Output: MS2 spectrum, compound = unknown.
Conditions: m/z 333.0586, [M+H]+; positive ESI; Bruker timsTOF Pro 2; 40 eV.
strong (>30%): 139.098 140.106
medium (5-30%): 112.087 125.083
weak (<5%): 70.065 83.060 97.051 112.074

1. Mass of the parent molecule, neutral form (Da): 332.0510
2. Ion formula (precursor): C12H15ClFN4O2S+
3. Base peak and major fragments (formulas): 139.098 C6H11N4+; 125.083 C5H9N4+; 112.087 C5H10N3+
4. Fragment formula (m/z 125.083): C5H9N4+
5. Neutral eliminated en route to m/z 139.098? C6H4ClFO2S
6. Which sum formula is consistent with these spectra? C12H14ClFN4O2S
7. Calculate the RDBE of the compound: 7
8. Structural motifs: aniline nitrogen, sulfonamide, benzene ring, aryl fluoride, aryl chloride
9. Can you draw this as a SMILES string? CC(C)c1nc(NS(=O)(=O)c2cc(F)ccc2Cl)n(C)n1
